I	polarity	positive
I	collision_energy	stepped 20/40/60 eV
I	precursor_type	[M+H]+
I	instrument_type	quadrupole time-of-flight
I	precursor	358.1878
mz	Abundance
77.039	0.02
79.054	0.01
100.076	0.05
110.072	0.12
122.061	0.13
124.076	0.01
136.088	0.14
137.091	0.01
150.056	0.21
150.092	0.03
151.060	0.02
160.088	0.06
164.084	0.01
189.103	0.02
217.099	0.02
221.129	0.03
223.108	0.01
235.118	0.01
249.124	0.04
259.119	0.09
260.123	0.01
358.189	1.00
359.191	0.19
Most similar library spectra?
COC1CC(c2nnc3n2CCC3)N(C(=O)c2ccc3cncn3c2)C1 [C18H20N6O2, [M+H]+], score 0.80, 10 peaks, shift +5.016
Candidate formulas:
C18H23N5O3 (+1.2 ppm), C12H28ClN5O5 (+7.4 ppm), C16H33Cl2NO3 (-9.0 ppm); 45 CHNOPSFCl formulas within 10 ppm
Neutral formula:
C18H23N5O3
Structure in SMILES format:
C1Cc2nnc(C3CC(OC)CN3C(=O)c3noc4c3CCCC4)n2C1
